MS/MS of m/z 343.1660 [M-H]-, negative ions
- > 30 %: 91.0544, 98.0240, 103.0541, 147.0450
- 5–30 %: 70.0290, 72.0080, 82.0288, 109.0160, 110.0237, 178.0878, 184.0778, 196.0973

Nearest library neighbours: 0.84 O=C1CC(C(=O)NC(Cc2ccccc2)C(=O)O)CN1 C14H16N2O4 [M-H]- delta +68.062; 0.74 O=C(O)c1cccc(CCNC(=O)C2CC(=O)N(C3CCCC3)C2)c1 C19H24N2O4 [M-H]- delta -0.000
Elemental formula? C19H24N2O4
Peak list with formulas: 147.0450 C9H7O2-, 103.0541 C8H7-, 98.0240 C4H4NO2-, 91.0544 C7H7-, 70.0290 C3H4NO-
Report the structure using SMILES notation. O=C(NC(Cc1ccccc1)C(=O)O)C1CC(=O)N(C2CCCC2)C1
Instrument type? Bruker timsTOF Pro 2
Energy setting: 60 eV
Collision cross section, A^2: 186.4
